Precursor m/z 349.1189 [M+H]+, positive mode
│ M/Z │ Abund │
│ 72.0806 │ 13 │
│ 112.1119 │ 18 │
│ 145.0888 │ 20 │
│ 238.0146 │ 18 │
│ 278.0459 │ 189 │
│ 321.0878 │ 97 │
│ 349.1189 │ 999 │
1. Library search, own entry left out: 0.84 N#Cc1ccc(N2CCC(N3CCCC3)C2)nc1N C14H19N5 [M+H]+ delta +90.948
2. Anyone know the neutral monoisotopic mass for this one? 348.1119
3. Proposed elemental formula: C15H19F3N2O2S
4. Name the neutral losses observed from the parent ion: C2H4 (ethylene) to 321.0878, C4H9N (pyrrolidine) to 278.0459
5. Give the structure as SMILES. O=S(=O)(c1ccc(N2CCC(N3CCCC3)C2)cc1)C(F)(F)F
6. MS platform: Orbitrap ID-X
7. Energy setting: 20% (normalized)
